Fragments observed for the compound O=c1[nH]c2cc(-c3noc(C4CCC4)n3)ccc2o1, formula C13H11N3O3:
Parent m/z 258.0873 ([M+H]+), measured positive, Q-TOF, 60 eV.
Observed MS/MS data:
1) 177.033 16
2) 177.029 20
3) 121.039 51
4) 120.057 53
5) 115.055 13
6) 106.029 100
7) 104.051 6
8) 80.015 81
9) 77.040 4
